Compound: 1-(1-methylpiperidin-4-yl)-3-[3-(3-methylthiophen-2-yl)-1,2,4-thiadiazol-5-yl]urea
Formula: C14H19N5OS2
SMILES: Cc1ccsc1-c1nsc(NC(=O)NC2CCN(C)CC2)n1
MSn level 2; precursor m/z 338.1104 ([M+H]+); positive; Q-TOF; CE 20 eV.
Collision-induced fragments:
strong (>30%): 141.1032
medium (5-30%): 198.0160 338.1110 115.1238 223.9949
weak (<5%): 98.0970
CCS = 181.2
